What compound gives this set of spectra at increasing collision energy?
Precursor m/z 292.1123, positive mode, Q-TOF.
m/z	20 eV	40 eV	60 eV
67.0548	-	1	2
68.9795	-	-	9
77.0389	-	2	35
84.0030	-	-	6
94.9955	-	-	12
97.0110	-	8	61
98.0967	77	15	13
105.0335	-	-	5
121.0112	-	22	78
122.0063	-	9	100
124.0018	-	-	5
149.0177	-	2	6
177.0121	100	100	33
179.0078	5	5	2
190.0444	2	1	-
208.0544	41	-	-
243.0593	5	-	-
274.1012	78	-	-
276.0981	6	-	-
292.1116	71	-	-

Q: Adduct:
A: [M+H]+
Q: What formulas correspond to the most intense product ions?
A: 274.1012 C14H16N3OS+; 208.0544 C9H10N3OS+; 177.0121 C8H5N2OS+; 98.0967 C6H12N+; 77.0389 C6H5+
Q: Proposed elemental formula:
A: C14H17N3O2S
Q: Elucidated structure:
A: CN(C(=O)c1cc(-c2cccs2)n[nH]1)C1CCCC1O
